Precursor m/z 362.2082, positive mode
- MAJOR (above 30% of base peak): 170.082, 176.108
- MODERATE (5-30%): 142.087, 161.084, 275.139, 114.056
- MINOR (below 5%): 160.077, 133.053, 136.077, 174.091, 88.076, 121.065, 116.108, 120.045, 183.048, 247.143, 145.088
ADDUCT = [M+H]+
NEUTRAL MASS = 361.2002
CANDIDATE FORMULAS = C19H27N3O4 (+2.1 ppm), C20H28FN3S (+5.9 ppm), C12H24FN9O3 (+6.4 ppm), C19H28ClN5 (-6.6 ppm), C24H27NO2 (-9.0 ppm); 36 CHNOPSFCl formulas within 10 ppm
FORMULA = C19H27N3O4
SMILES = COc1ccccc1N1CCC(NC(=O)CCC(=O)N2CCOCC2)C1
INSTRUMENT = Bruker timsTOF Pro 2
COLLISION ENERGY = 40 eV
CCS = 189.7
